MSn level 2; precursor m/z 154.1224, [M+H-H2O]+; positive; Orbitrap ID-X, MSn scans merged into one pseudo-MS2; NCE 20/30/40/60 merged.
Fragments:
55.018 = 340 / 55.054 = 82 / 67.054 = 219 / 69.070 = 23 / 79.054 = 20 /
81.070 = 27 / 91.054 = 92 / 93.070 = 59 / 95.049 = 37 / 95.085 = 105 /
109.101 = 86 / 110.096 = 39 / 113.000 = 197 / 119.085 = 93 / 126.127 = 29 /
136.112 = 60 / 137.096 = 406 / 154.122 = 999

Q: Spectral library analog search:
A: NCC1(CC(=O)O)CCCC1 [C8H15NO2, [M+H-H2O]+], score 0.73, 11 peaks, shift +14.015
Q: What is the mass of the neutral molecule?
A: 171.1259
Q: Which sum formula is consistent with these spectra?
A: C9H17NO2
Q: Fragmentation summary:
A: 137.096 C9H13O+, 119.085 C9H11+, 95.085 C7H11+, 67.054 C5H7+, 55.018 C3H3O+
Q: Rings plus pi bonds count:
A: 2
Q: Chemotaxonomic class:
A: Organic acids and derivatives > Carboxylic acids and derivatives > Amino acids, peptides, and analogues
Q: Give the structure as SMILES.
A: NCC1(CC(=O)O)CCCCC1
Q: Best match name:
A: gabapentin
